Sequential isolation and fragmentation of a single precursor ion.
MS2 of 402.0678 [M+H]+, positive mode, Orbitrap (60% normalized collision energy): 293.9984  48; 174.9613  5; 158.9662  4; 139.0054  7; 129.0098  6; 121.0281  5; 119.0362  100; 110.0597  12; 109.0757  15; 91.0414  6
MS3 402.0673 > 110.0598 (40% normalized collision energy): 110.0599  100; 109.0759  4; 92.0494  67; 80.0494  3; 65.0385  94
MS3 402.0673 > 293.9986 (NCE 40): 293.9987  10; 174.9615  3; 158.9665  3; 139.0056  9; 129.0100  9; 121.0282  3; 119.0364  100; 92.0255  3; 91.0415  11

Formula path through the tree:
C19H17ClN3O3S+ -(C6H8N2)-> C13H9ClNO3S+
1. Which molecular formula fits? C19H16ClN3O3S
2. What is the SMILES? S(=O)(=O)(Nc1ccc(C(=O)NCc2ccccn2)cc1)c1cccc(Cl)c1
